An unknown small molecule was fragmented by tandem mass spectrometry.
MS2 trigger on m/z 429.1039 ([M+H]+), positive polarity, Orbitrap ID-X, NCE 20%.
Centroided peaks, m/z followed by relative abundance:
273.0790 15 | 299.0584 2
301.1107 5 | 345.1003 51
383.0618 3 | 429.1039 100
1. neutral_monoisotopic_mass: 428.0961
2. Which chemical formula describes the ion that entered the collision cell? C22H22ClN2O3S+
3. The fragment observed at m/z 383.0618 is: C20H16ClN2O2S+
4. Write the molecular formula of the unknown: C22H21ClN2O3S
5. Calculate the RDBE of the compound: 13
6. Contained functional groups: ester; ketone; aniline nitrogen; benzene ring; thiophene; aryl chloride
7. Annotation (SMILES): CCOC(=O)C1=C(N)N(c2ccc(Cl)cc2)C2=C(C(=O)CCC2)C1c1cccs1
